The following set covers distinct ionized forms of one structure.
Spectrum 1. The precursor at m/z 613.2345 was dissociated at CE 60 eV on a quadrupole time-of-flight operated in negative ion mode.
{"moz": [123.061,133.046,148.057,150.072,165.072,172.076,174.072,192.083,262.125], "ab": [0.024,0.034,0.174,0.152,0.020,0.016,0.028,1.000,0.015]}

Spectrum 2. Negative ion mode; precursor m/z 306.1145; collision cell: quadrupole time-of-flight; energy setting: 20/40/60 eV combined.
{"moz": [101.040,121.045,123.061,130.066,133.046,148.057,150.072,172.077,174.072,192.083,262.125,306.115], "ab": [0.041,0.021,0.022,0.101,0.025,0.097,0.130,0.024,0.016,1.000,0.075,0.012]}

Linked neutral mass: 307.1209 from 613.2345 as [2M-H]-, 307.1218 from 306.1145 as [M-H]-
Q: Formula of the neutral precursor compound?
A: C16H18FNO4
Q: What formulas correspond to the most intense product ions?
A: from the [M-H]- precursor, 262.125 C15H17FNO2-; 192.083 C11H11FNO-; 150.072 C9H9FN-; 148.057 C9H7FN-; 130.066 C9H8N-
Q: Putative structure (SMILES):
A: O=C(O)c1cc2c(cc1F)CCN(C(=O)CC1(O)CCC1)C2
